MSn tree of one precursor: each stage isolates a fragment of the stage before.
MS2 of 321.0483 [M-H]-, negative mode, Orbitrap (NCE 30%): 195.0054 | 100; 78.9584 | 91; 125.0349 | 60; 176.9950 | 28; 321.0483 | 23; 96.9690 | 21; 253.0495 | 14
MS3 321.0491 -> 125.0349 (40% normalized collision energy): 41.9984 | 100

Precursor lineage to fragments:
C10H14N2O8P- -(C5H9O6P)-> C5H5N2O2-
1. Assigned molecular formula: C10H15N2O8P
2. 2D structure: Cc1cn(C2CC(O)C(COP(=O)(O)O)O2)c(=O)[nH]c1=O
3. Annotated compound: 5'-Thymidylic acid
4. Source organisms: Homo sapiens, Escherichia coli
